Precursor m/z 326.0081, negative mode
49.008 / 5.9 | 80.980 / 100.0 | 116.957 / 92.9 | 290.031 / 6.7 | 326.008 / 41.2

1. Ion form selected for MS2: [M-H]-
2. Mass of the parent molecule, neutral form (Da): 327.0154
3. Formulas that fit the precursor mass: C14H14ClNO2S2 (-0.2 ppm), C9H6ClF4N5O2 (+2.3 ppm), C11H6F5NO5 (-3.8 ppm), C10H7FN5O5P (-4.6 ppm); 51 CHNOPSFCl formulas within 5 ppm
4. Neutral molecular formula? C14H14ClNO2S2
5. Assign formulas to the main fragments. 290.031 C14H12NO2S2-; 116.957 C4H2ClS-; 80.980 C4HS-
6. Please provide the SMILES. O=C(NC1(c2cccs2)CCOCC1)c1ccc(Cl)s1
7. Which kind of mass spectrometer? Orbitrap ID-X, MSn scans merged into one pseudo-MS2
8. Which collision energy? merged NCE 20/30/40/60
